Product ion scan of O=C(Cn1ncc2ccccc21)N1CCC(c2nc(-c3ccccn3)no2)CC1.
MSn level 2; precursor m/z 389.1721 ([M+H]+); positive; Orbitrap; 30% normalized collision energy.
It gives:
strong (>30%): 131.0602 [C8H7N2+] 231.1241 [C12H15N4O+]
medium (5-30%): 120.0555 [C6H6N3+] 243.1241 [C13H15N4O+] 259.1190 [C13H15N4O2+] 389.1721 [C21H21N6O2+]
weak (<5%): 112.0755 [C6H10NO+] 159.0551 [C9H7N2O+]
